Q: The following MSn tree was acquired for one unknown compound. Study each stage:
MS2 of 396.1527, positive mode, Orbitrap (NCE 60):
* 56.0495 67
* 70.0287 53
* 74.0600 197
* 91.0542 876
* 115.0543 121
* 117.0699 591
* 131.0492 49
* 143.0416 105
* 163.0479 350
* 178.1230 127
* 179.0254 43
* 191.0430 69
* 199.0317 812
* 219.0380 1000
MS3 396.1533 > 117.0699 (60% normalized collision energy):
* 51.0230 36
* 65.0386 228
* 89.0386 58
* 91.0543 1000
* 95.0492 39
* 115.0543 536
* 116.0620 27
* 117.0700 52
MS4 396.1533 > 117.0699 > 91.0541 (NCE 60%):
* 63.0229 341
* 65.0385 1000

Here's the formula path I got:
C19H21F3N3O3+ -(C10H12F3N3O3)-> C9H9+ -(C2H2)-> C7H7+
1. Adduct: [M+H]+
2. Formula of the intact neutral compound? C19H20F3N3O3
3. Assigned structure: O=C(Nc1cccn(CC(F)(F)F)c1=O)N1CCOC(Cc2ccccc2)C1
